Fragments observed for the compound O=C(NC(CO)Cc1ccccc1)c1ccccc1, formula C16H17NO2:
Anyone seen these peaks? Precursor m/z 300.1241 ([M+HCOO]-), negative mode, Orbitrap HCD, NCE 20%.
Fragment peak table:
mass=44.9978, height=1.00
mass=120.0453, height=0.33 [C7H6NO-]
mass=254.1173, height=0.41
